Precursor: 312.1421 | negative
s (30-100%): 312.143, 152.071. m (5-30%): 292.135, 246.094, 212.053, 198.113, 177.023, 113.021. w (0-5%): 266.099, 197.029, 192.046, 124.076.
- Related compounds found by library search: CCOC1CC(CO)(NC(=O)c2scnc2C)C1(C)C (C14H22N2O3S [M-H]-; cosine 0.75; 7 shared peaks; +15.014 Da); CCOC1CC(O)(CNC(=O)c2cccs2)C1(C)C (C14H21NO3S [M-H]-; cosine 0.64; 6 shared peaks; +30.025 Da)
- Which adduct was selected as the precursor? [M-H]-
- Candidate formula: C16H21F2NO3
- Substructures: amide; alcohol; benzene ring; aryl fluoride
- 2D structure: CCOC1CC(CO)(NC(=O)c2cc(F)ccc2F)C1(C)C
- MS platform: Bruker timsTOF Pro 2
- CE: 20 eV
- Collision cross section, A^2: 173.7
